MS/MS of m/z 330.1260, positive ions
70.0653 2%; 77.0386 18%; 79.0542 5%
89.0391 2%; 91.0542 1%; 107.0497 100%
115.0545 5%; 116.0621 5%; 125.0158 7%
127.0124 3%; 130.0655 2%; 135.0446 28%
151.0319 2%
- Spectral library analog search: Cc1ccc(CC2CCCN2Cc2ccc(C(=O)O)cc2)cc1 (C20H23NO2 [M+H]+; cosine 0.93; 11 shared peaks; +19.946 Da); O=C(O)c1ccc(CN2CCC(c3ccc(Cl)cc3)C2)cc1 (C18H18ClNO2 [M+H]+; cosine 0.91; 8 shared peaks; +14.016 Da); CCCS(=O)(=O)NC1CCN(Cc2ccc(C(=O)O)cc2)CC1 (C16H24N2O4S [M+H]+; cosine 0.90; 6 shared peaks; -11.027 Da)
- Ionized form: [M+H]+
- Formula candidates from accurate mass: C9H23N5O4S2 (-1.3 ppm), C19H20ClNO2 (+1.4 ppm), C14H20ClF4NO (+5.4 ppm), C22H16FNO (-8.7 ppm); 55 CHNOPSFCl formulas within 10 ppm
- From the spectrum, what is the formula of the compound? C19H20ClNO2
- Please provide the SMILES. O=C(O)c1ccc(CN2CCCC2Cc2ccccc2Cl)cc1
- Identify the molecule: 4-({2-[(2-chlorophenyl)methyl]pyrrolidin-1-yl}methyl)benzoic acid
- Instrument: Bruker timsTOF Pro 2
- CE: 60 eV
- CCS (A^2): 172.4
